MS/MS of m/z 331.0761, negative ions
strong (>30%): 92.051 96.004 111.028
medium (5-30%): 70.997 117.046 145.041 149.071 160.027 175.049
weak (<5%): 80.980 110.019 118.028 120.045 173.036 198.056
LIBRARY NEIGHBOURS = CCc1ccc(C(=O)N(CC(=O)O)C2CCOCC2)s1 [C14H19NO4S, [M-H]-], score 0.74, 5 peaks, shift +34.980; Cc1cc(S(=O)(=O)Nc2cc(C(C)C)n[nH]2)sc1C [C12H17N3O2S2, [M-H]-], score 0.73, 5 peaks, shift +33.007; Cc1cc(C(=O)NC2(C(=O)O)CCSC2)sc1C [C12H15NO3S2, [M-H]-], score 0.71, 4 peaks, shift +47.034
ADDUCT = [M-H]-
NEUTRAL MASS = 332.0831
FORMULA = C16H16N2O4S
FRAGMENTS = 160.027 C8H4N2O2-, 149.071 C8H9N2O-, 111.028 C6H7S-, 96.004 C5H4S-, 92.051 C6H6N-
GROUPS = carboxylic acid, amide, benzene ring, thiophene
SMILES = O=C(O)CNC(=O)c1cccc(NC(=O)c2cc(C)c(C)s2)c1
NAME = 2-{[3-(4,5-dimethylthiophene-2-amido)phenyl]formamido}acetic acid
INSTRUMENT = Bruker timsTOF Pro 2
COLLISION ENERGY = 60 eV
CCS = 183.2
